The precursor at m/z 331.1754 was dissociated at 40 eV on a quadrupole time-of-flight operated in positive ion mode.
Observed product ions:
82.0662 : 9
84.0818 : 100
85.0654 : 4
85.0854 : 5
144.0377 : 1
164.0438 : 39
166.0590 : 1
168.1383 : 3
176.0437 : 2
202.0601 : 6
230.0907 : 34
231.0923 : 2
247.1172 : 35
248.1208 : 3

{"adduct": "[M+H]+", "diagnostic_ions": "84.0818 = tetrahydropyridinium (piperidine type)", "formula": "C15H21F3N4O", "groups": "amide, aniline nitrogen, piperidine, trifluoromethyl", "smiles": "CC(C)CC(=O)N1CCC(Nc2ccc(C(F)(F)F)nn2)CC1"}
